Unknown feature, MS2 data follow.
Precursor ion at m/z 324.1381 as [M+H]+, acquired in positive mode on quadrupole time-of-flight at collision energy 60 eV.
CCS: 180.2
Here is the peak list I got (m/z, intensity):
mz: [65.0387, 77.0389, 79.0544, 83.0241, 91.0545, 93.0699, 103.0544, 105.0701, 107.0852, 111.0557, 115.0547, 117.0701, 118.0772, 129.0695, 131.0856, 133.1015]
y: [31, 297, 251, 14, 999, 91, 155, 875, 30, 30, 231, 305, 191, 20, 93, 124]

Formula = C15H21N3O3S
Smiles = Cc1noc(CCNS(=O)(=O)c2ccc(C(C)(C)C)cc2)n1
